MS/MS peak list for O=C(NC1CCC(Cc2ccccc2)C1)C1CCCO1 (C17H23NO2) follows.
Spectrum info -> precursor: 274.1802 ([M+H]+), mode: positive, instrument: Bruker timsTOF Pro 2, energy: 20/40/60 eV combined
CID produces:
71.050   54 C4H7O+, 81.070   7 C6H9+, 91.055   100 C7H7+, 116.071   38 C5H10NO2+, 159.117   11 C12H15+,
176.144   15 C12H18N+, 274.181   37 C17H24NO2+
Collision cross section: 170.0
